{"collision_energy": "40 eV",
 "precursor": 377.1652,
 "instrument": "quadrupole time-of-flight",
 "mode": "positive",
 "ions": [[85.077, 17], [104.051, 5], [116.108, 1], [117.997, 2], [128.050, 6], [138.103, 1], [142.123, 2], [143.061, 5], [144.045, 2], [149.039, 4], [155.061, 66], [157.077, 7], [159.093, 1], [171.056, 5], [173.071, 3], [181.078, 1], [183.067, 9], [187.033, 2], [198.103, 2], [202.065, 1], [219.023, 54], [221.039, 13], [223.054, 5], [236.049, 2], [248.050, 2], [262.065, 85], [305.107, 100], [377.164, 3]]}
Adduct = [M+H]+
Formula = C18H24N4O3S
Groups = tertiary amine; sulfonamide; benzene ring; morpholine; pyrimidine
Smiles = CC1(C)COCCN1CCNS(=O)(=O)c1cnc(-c2ccccc2)nc1
